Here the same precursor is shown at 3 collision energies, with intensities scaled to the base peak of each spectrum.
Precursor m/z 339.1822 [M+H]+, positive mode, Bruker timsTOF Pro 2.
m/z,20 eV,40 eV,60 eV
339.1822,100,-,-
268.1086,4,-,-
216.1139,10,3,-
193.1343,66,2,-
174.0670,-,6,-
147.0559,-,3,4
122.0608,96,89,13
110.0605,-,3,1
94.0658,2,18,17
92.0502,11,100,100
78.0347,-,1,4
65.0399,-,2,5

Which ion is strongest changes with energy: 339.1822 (C19H23N4O2+) at the low end, 92.0502 (C6H6N+) at the high end.
1. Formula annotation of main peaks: 216.1139 C12H14N3O+; 193.1343 C11H17N2O+; 122.0608 C7H8NO+; 94.0658 C6H8N+; 92.0502 C6H6N+
2. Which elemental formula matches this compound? C19H22N4O2
3. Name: 2-({[(2-methoxypyridin-3-yl)methyl](propan-2-yl)amino}methyl)-3,4-dihydroquinazolin-4-one
4. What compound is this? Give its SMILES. c1(CN(Cc2nc3ccccc3c(=O)[nH]2)C(C)C)cccnc1OC
